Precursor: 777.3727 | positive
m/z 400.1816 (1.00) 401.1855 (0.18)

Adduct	[2M+Na]+
Formula	C20H25F2N3O2
Instrument	Bruker timsTOF Pro 2
Collision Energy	40 eV
Ccs	273.0
